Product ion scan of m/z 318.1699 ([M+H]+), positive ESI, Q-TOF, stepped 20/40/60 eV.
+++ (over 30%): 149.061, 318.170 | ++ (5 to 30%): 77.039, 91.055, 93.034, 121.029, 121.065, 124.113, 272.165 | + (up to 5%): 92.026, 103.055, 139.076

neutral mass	317.1627
candidate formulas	C18H23NO4 (-0.3 ppm), C16H25F2NOS (+0.4 ppm), C11H23N7O2S (-2.4 ppm), C15H24FNO5 (-3.9 ppm), C8H24FN7O3S (-6.0 ppm); 26 CHNOPSFCl formulas within 10 ppm
formula	C18H23NO4
fragments	272.165 C17H22NO2+; 149.061 C9H9O2+; 124.113 C8H14N+; 121.065 C8H9O+; 121.029 C7H5O2+; 93.034 C6H5O+; 91.055 C7H7+; 77.039 C6H5+
smiles	CCOc1cccc(C(=O)N2CC3CCCCC3(C(=O)O)C2)c1
name	rac-(3aR,7aR)-2-(3-ethoxybenzoyl)-octahydro-1H-isoindole-3a-carboxylic acid
